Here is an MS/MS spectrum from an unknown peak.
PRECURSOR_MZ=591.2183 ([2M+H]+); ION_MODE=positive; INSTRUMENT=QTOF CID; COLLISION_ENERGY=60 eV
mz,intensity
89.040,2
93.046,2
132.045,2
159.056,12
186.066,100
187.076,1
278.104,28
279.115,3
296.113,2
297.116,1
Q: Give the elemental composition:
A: C15H13N5O2
Q: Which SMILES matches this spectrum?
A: c1cc(-n2cncn2)c(C)cc1C(=O)Nc1cnccc1O
